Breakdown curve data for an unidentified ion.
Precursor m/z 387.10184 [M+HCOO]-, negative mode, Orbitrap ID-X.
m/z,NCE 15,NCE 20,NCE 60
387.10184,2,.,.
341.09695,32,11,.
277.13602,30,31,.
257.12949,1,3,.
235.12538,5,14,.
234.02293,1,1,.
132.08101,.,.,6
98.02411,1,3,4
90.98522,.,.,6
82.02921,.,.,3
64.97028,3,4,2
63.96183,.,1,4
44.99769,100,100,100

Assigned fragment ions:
341.09695 C15H18FN2O4S-, 277.13602 C15H18FN2O2-, 235.12538 C13H16FN2O-
Anyone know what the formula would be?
C15H19FN2O4S
Structure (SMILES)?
CC(=O)NCC(=O)N1CCC(c2ccccc2F)S(=O)(=O)CC1
